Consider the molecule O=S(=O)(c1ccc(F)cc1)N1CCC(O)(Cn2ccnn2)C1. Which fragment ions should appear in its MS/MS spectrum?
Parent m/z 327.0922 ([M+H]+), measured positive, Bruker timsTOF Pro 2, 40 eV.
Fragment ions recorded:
70.041	65	C2H4N3+
75.023	36
80.050	39
95.030	999	C6H4F+
98.061	37	C5H8NO+
123.036	96
142.997	85	C6H4FOS+
158.992	679	C6H4FO2S+
